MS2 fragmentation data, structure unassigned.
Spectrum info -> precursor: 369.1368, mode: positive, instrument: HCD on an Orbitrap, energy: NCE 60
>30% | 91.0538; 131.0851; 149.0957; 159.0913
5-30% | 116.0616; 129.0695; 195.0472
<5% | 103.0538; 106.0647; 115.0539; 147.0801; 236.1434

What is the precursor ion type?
[M+H]+
Composition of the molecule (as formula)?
C19H20N4O2S
Structure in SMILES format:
N(c1ccc(Cn2cncn2)cc1)S(=O)(=O)c1ccc2c(c1)CCCC2
Identify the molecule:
N-{4-[(1H-1,2,4-TRIAZOL-1-YL)METHYL]PHENYL}-5,6,7,8-TETRAHYDRONAPHTHALENE-2-SULFONAMIDE
